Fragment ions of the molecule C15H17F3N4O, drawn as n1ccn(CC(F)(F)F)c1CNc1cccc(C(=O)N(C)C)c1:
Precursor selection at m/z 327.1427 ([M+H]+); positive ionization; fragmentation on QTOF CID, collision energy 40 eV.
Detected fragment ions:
x:132.0449, relInt:9, annotation:C8H6NO+
x:134.0600, relInt:2, annotation:C8H8NO+
x:145.0763, relInt:5, annotation:C9H9N2+
x:151.0483, relInt:15, annotation:C5H6F3N2+
x:163.0484, relInt:100, annotation:C6H6F3N2+
x:171.0801, relInt:6
x:177.1030, relInt:7, annotation:C10H13N2O+
x:199.0744, relInt:5
x:227.0797, relInt:4
x:254.0904, relInt:15, annotation:C12H11F3N3+
x:266.0662, relInt:3, annotation:C13H9F3N2O+
x:282.0852, relInt:22, annotation:C13H11F3N3O+
CCS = 167.4
